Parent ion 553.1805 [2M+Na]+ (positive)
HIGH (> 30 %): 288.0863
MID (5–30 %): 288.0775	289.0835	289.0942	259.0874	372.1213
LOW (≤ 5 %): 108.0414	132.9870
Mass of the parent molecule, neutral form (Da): 265.0950. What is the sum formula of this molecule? C13H15NO5. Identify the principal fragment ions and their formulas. 108.0414 C4H7NNaO+. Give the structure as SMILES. c1cc2c(cc1CC(=O)N(C)CCC(=O)O)OCO2. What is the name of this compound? 3-[2-(1,3-dioxaindan-5-yl)-N-methylacetamido]propanoic acid. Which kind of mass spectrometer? Bruker timsTOF Pro 2. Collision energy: 40 eV. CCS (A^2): 208.4.
